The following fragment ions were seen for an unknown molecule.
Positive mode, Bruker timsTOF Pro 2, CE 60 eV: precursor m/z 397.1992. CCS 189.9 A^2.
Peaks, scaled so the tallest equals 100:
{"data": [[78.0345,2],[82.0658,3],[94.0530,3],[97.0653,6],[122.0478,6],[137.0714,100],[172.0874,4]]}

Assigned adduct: [M+H]+. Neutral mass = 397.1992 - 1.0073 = 396.1919 Da.
Only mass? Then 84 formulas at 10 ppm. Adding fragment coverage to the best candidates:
C17H25FN6O4 -0.5 ppm, 100%
C20H24N6O3 +2.4 ppm, 100%
C18H21FN10 -3.9 ppm, 100%
Fragment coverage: C20H24N6O3 equals C18H21FN10. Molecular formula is C20H24N6O3 (+2.4 ppm, RDBE 12).
With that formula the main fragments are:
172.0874 C10H10N3+, loss of C10H15N3O3
137.0714 C7H9N2O+, loss of C13H16N4O2
97.0653 C6H9O+, loss of C14H16N6O2
Final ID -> COC1(c2nc(-c3ccccn3)no2)CCN(C(=O)c2cc(C(C)C)[nH]n2)CC1 | C20H24N6O3
